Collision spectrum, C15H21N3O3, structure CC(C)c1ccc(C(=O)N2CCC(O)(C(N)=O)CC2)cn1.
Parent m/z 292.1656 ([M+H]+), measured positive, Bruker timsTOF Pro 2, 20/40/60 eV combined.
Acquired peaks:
[292.1674, 1000] C15H22N3O3+
[247.1451, 336] C14H19N2O2+
[231.1140, 25] C13H15N2O2+
[150.0922, 312] C9H12NO+
[148.0767, 179] C9H10NO+
[134.0608, 60] C8H8NO+
[122.0974, 36] C8H12N+
[120.0818, 34] C8H10N+
[107.0740, 67] C7H9N+
[106.0662, 61] C7H8N+
CCS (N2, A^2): 172.4
